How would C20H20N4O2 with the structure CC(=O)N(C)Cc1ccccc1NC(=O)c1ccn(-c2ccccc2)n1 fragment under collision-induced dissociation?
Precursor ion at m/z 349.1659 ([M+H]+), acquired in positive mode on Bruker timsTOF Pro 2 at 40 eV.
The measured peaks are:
132.0453 ... 100 = C8H6NO+, 157.0767 ... 86 = C10H9N2+, 171.0561 ... 80 = C10H7N2O+, 276.1137 ... 30 = C17H14N3O+, 289.1458 ... 9 = C18H17N4+,
130.0660 ... 4 = C9H8N+, 116.0506 ... 3 = C8H6N+, 117.0584 ... 3 = C8H7N+, 248.1193 ... 2 = C16H14N3+
CCS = 186.3
